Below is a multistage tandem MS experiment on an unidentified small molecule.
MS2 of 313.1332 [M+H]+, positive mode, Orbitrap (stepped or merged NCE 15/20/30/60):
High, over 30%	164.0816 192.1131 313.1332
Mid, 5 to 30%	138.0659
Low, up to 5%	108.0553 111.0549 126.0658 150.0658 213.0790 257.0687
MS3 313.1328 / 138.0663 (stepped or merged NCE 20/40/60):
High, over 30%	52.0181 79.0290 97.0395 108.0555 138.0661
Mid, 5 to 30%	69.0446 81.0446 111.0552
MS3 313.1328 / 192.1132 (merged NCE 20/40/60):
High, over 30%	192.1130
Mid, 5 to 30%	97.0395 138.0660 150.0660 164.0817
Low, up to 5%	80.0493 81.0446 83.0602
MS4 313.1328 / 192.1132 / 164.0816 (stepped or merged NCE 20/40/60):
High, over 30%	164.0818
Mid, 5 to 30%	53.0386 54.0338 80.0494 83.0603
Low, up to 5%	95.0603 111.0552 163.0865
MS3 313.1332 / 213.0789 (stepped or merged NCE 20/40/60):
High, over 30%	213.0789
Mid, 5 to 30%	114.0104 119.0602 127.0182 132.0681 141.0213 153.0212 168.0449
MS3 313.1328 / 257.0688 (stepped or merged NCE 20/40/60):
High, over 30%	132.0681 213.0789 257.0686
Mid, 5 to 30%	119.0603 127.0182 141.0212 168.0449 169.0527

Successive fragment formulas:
C13H21N4O3S+, minus C7H13NO2S gives C6H8N3O+
C13H21N4O3S+, minus C3H7NO2S gives C10H14N3O+, minus C2H4 gives C8H10N3O+
C13H21N4O3S+, minus C4H8 gives C9H13N4O3S+
Q: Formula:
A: C13H20N4O3S
Q: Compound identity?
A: N-[1-(3-methoxypyrazin-2-yl)piperidin-3-yl]cyclopropanesulfonamide
Q: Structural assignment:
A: COc1nccnc1N1CCCC(NS(=O)(=O)C2CC2)C1
